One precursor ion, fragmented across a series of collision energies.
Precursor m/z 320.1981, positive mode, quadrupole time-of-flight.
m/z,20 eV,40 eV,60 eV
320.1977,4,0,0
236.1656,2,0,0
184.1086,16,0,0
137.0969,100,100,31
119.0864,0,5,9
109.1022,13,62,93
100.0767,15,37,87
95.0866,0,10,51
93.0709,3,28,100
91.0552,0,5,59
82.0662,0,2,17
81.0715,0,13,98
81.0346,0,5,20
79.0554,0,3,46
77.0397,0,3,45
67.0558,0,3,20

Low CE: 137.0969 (C9H13O+) most intense. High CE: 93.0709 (C7H9+) most intense.
Q: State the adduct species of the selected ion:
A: [M+H]+
Q: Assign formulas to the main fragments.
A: 184.1086 C8H14N3O2+, 137.0969 C9H13O+, 109.1022 C8H13+, 100.0767 C5H10NO+, 95.0866 C7H11+, 93.0709 C7H9+, 91.0552 C7H7+, 82.0662 C5H8N+
Q: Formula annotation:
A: C17H25N3O3
Q: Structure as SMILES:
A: Cc1noc(C2C(C)OCCN2C(=O)C=C2CCC(C)CC2)n1
Q: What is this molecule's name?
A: 1-[(2R,3S)-2-methyl-3-(3-methyl-1,2,4-oxadiazol-5-yl)morpholin-4-yl]-2-(4-methylcyclohexylidene)ethan-1-one
